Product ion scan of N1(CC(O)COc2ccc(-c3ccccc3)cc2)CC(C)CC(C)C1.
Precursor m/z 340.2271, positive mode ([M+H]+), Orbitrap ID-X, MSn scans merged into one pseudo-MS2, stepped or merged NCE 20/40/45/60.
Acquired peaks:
44.0494 33 <C2H6N+>, 55.0541 360 <C4H7+>, 58.0650 31 <C3H8N+>, 66.0463 29 <C5H6+>, 70.0650 62 <C4H8N+>, 83.0853 83 <C6H11+>, 94.0412 48 <C6H6O+>, 112.1119 112 <C7H14N+>, 122.0361 29, 126.1275 545 <C8H16N+>, 137.0595 99 <C8H9O2+>, 138.1275 42 <C9H16N+>, 152.0619 39 <C12H8+>, 152.1431 288 <C10H18N+>, 153.0697 35 <C12H9+>, 154.1588 53 <C10H20N+>, 165.0908 48, 170.1538 211 <C10H20NO+>, 209.0961 32 <C15H13O+>, 340.2268 999 <C22H30NO2+>
